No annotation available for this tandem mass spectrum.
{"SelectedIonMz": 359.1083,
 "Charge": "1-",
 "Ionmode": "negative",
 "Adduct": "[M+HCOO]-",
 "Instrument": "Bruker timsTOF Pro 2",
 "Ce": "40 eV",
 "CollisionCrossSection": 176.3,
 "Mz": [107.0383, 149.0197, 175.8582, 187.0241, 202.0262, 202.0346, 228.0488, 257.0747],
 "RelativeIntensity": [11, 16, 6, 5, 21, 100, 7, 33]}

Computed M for [M+HCOO]-: 359.1083 - 44.9982 = 314.1101
53 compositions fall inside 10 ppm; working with C12H13F3N6O (-0.6 ppm; RDBE 8).
Explained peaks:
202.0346 C6H3F3N5-, loss of C7H11NO3
187.0241 C6H2F3N4-, loss of C7H12N2O3
Fragment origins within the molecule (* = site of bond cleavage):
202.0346 *N(*)c1ccc2nnc(C(F)(F)F)n2n1
187.0241 *c1ccc2nnc(C(F)(F)F)n2n1
Matched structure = 7-methyl-1-[3-(trifluoromethyl)-[1,2,4]triazolo[4,3-b]pyridazin-6-yl]-1,4-diazepan-5-one, C12H13F3N6O, CC1CC(=O)NCCN1c1ccc2nnc(C(F)(F)F)n2n1
